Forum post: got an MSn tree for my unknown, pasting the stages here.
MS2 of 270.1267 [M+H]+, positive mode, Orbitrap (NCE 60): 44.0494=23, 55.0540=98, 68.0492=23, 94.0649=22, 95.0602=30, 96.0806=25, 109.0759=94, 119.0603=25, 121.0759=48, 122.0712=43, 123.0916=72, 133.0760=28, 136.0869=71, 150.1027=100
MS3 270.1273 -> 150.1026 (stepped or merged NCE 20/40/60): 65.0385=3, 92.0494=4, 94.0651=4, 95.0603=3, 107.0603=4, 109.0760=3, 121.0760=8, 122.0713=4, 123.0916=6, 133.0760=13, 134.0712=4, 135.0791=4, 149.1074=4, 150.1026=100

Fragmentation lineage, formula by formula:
C12H20N3O2S+ -(C4H8O2S)-> C8H12N3+
Based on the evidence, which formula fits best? C12H19N3O2S
Predicted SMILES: C1CCc2c(cnn2C)CN1S(=O)(=O)CCC=C
